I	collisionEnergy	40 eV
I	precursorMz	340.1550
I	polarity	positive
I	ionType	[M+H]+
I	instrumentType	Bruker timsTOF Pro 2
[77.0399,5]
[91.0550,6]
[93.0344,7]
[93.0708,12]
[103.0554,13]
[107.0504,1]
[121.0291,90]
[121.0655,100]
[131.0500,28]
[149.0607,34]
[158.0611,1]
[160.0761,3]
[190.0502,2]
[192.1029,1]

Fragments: 149.0607 C9H9O2+, 131.0500 C9H7O+, 121.0655 C8H9O+, 121.0291 C7H5O2+, 103.0554 C8H7+
Formula: C20H21NO4
Rdbe: 11
Groups: ester, amide, methoxy, benzene ring
Smiles: CCOc1ccccc1C(=O)N1CCCc2c(C(=O)OC)cccc21
